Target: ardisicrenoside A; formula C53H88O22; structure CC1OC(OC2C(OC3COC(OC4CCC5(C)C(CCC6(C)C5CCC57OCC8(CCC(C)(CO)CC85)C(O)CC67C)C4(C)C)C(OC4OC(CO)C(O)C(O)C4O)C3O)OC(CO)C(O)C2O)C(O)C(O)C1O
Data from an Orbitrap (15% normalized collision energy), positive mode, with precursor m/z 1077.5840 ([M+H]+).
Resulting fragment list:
279.1078 100
309.1187 44
457.3682 33
273.0974 21
439.3576 18
295.1029 16
441.1611 16
129.0542 15
243.0865 14
421.3462 13
261.0966 12
147.0654 10
85.0280 9
